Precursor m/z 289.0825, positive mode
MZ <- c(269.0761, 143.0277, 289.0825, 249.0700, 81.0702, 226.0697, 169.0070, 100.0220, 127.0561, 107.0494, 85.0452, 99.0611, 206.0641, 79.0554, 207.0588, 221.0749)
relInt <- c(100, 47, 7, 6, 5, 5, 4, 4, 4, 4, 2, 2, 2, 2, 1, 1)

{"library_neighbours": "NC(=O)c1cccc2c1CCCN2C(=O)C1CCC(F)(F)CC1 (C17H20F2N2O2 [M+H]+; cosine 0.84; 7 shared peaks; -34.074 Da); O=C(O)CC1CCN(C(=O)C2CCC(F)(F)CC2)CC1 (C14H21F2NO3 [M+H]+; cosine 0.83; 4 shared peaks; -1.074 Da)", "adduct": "[M+H]+", "candidate_formulas": "C12H14F2N2O2S (+2.8 ppm), C11H16ClF3O3 (+4.2 ppm), C10H18ClFO6 (-8.2 ppm); 47 CHNOPSFCl formulas within 10 ppm", "formula": "C12H14F2N2O2S", "neutral_losses": "FH (hydrogen fluoride) to 269.0761", "groups": "amide, thiophene", "smiles": "NC(=O)c1cc(NC(=O)CC2CCCC2(F)F)cs1", "instrument": "Bruker timsTOF Pro 2", "collision_energy": "20 eV", "ccs": "168.6"}
